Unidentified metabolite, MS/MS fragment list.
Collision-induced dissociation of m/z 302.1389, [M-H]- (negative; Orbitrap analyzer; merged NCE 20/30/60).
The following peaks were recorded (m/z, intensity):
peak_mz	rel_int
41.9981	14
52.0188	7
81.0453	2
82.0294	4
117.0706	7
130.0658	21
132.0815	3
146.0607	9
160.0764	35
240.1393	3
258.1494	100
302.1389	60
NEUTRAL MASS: 303.1471
FRAGMENTS: 258.1494 C16H20NO2-, 160.0764 C10H10NO-, 130.0658 C9H8N-
DIAGNOSTIC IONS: 41.9981 = cyanate
FORMULA: C17H21NO4
GROUPS: lactone, amide, alcohol, benzene ring
SMILES: O=C1OC(C(=O)NCC2(O)CCCCC2)Cc2ccccc21
